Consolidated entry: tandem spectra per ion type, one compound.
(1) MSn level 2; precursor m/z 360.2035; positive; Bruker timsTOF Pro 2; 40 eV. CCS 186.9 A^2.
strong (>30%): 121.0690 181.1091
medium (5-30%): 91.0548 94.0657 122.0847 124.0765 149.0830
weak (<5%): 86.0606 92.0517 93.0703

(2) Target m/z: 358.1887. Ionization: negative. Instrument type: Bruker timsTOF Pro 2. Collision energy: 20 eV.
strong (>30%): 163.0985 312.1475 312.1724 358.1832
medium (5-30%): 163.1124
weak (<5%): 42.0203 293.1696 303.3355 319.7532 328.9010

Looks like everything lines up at 359.1962 from 360.2035 as [M+H]+, 359.1960 from 358.1887 as [M-H]- neutral.
Q: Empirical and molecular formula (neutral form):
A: C18H25N5O3
Q: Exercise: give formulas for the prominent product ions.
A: from the [M+H]+ precursor, 181.1091 C8H13N4O+; 149.0830 C7H9N4+; 124.0765 C7H10NO+; 122.0847 C7H10N2+; 91.0548 C7H7+
Q: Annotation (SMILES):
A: C(c1ccccc1OC)N(C)C(=O)CN1CC(OC)C(c2c[nH]nn2)C1
